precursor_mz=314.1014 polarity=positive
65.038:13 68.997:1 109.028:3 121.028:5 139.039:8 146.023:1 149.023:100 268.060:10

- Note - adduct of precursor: [M+H]+
- Formula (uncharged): C17H15NO5
- Structure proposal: CCOC(=O)c1ccccc1NC(=O)c1ccc2c(c1)OCO2
- Instrument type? Orbitrap ID-X
- CE: NCE 15/20/60 merged
